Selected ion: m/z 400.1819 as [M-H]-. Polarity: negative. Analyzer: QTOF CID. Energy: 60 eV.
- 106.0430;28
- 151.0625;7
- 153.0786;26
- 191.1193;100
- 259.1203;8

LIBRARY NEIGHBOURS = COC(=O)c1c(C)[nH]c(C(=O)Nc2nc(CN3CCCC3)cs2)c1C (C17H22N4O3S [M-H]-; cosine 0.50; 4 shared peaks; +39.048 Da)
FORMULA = C20H27N5O2S
SMILES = C1CCCC(c2nnc(NC(=O)N3CCN(Cc4cccc(O)c4)CC3)s2)C1
